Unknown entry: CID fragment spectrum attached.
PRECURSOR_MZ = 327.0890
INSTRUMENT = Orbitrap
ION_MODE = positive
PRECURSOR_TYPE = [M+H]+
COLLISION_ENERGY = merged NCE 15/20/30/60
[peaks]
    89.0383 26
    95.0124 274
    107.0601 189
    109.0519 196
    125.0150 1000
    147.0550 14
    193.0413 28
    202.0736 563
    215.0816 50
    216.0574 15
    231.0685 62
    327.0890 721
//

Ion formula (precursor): C18H16ClN2O2+
Neutral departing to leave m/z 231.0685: C5H4O2
What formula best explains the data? C18H15ClN2O2
Give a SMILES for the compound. O=C(Nc1ccc(NCc2ccc(Cl)cc2)cc1)c1ccco1
